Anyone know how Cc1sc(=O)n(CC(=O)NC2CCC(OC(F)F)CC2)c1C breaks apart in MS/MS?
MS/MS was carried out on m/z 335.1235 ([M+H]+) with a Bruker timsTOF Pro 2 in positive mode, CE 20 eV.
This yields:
>30%: [142.0328 / 170.0278]
5-30%: [267.1166]
<5%: [98.0972 / 114.0381 / 187.0539]
Collision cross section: 180.9
